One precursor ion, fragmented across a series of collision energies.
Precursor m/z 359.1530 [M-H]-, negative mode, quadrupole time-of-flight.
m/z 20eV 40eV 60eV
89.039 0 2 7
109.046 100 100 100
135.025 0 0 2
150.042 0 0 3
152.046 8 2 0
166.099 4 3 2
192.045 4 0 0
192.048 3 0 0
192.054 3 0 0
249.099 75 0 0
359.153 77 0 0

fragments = 249.099 C11H13N4O3-, 109.046 C7H6F-
formula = C18H21FN4O3
smiles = Cc1noc(C2CCN(C(=O)CNC(=O)Cc3cccc(F)c3)CC2)n1
